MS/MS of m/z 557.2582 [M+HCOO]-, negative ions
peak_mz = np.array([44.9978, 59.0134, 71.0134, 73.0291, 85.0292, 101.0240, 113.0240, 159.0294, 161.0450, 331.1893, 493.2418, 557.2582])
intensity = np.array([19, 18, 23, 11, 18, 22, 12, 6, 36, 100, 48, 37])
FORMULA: C26H40O10
FRAGMENTS: 493.2418 C26H37O9-; 331.1893 C20H27O4-; 161.0450 C6H9O5-
NAME: 3-O-beta-D-Glucopyranosylandrographolide
SMILES: C=C1CCC2C(C)(CO)C(OC3OC(CO)C(O)C(O)C3O)CCC2(C)C1CC=C1C(=O)OCC1O
REPORTED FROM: Andrographis paniculata
INSTRUMENT: Orbitrap ID-X
COLLISION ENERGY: stepped or merged NCE 20/30/60
